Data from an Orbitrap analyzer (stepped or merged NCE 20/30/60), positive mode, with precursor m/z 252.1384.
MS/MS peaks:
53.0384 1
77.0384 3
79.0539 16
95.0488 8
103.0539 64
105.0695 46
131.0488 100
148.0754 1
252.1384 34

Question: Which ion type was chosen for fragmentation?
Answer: [M+H]+
Question: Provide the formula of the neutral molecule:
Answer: C17H17NO
Question: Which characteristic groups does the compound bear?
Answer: amide; benzene ring
Question: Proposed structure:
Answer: O=C(C=Cc1ccccc1)NCCc1ccccc1
Question: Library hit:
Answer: N-Phenethylcinnamamide
